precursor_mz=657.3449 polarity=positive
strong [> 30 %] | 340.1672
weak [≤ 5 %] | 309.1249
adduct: [2M+Na]+
formula: C14H27N3O3S
instrument: Bruker timsTOF Pro 2
collision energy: 20 eV
ccs: 264.2
